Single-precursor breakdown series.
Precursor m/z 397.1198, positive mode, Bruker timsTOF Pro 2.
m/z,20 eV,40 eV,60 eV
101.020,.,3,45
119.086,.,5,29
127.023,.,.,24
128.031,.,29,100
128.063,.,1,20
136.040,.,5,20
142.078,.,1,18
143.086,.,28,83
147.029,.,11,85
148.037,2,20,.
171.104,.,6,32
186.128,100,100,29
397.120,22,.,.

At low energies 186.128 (C13H16N+) dominates the spectrum; 128.031 (C6H4F2N+) does so at high energies.
Adduct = [M+H]+
Fragments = 186.128 C13H16N+, 171.104 C12H13N+, 148.037 C6H5F3N+, 143.086 C11H11+, 142.078 C11H10+, 128.031 C6H4F2N+
Formula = C19H19F3N2O2S
Smiles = Cc1cc(C)cc(C2=CCN(S(=O)(=O)c3cccnc3C(F)(F)F)CC2)c1
